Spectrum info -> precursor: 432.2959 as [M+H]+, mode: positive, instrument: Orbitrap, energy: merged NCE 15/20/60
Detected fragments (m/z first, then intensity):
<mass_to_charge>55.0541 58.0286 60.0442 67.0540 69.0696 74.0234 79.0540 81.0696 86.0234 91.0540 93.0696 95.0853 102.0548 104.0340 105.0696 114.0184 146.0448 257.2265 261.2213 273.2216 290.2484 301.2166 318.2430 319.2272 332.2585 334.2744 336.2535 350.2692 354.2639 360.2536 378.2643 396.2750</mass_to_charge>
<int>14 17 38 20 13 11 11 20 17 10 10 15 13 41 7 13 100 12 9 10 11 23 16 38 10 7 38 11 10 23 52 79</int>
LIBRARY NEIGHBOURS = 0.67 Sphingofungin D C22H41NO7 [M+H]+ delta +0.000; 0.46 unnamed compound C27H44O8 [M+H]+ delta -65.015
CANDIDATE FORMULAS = C19H41F3N3O2P (-0.5 ppm), C22H41NO7 (+0.7 ppm), C20H41ClF3N3O (-0.9 ppm), C23H45NO2S2 (-1.3 ppm), C19H41N7S2 (+5.0 ppm); 17 CHNOPSFCl formulas within 5 ppm
FORMULA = C22H41NO7
GROUPS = carboxylic acid; ester; alcohol; primary amine
SMILES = C(CCC)CCC(O)CCCCCCC=CC(O)C(OC(C)=O)C(O)C(N)C(=O)O
NAME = Fumifungin
REPORTED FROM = Aspergillus fumigatus
